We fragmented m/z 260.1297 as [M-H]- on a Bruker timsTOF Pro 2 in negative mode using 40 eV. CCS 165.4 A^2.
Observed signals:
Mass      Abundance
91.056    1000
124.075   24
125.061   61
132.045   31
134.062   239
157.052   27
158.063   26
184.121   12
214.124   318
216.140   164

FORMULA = C15H19NO3
SMILES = Cc1ccccc1C(=O)NC1(C(=O)O)CCCCC1
NAME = 1-(2-methylbenzamido)cyclohexane-1-carboxylic acid
